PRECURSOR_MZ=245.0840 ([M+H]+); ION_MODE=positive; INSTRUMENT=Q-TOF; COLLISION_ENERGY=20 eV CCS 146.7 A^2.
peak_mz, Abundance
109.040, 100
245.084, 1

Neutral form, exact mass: 244.0760. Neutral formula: C12H9FN4O. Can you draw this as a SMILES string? Cc1cc(-c2nc(-c3ccccc3F)no2)[nH]n1. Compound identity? 3-(2-fluorophenyl)-5-(3-methyl-1H-pyrazol-5-yl)-1,2,4-oxadiazole.
